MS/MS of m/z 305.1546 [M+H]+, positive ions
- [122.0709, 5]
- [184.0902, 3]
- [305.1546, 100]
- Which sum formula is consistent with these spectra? C14H20N6S
- What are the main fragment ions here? 122.0709 C6H8N3+
- Propose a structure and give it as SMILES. CC(C)(C)c1nnc(N2CCN(c3ncccn3)CC2)s1
- MS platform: Orbitrap ID-X
- Collision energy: NCE 20%
